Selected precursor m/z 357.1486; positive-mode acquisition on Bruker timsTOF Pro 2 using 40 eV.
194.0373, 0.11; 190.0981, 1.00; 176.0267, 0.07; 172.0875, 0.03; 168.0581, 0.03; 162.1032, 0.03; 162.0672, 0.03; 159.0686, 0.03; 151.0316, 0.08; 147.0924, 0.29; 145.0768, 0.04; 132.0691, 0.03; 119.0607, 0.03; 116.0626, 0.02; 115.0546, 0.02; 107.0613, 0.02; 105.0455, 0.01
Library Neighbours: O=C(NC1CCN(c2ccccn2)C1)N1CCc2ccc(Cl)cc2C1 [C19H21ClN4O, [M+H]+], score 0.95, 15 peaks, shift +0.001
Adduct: [M+H]+
Neutral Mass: 356.1404
Candidate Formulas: C16H22ClFN4O2 (-0.6 ppm), C19H21ClN4O (+2.6 ppm), C22H19F3O (+7.1 ppm); 78 CHNOPSFCl formulas within 10 ppm
Formula: C19H21ClN4O
Rdbe: 11
Smiles: O=C(NC1CCN(c2ccccn2)C1)N1CCc2c(Cl)cccc2C1
